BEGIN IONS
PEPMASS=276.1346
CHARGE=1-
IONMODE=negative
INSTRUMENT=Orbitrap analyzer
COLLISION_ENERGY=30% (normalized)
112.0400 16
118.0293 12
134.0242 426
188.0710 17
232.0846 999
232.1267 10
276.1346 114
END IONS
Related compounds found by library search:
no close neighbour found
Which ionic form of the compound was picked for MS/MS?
[M-H]-
Which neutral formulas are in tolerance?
C9H19F4N3O2 (+1.9 ppm), C12H21F2N3S (-2.0 ppm), C14H19N3O3 (-2.8 ppm), C14H22ClF2N (+3.6 ppm); 6 CHNOPSFCl formulas within 5 ppm
Which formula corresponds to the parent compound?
C14H19N3O3
Give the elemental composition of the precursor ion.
C14H18N3O3-
Output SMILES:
NCCOc1ccc(NC(=O)C2CCC(=O)NC2)cc1
